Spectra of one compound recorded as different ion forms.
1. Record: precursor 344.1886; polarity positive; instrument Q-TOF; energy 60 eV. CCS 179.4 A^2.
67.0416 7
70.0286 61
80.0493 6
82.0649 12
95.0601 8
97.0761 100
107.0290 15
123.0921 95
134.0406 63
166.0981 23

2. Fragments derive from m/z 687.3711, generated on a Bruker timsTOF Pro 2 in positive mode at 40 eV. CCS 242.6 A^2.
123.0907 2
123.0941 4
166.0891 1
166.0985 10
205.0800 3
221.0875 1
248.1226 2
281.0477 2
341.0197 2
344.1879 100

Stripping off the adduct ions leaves 343.1813 from 344.1886 as [M+H]+; 343.1819 from 687.3711 as [2M+H]+.
formula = C18H22FN5O
fragments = from the [M+H]+ precursor, 166.0981 C8H12N3O+; 134.0406 C8H5FN+; 123.0921 C7H11N2+; 97.0761 C5H9N2+; 70.0286 C3H4NO+
smiles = CCN(Cc1ccc(C#N)cc1F)C(=O)NC(C)c1cnn(C)c1C
